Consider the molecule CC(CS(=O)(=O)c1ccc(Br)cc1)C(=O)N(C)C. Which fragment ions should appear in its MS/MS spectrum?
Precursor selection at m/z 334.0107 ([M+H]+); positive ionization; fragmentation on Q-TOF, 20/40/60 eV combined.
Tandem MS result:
abundant, 30-100%: 202.916
less abundant, 5-30%: 154.949; 174.922; 288.952; 334.011
low abundance, 0-5%: 96.003
Collision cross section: 164.7
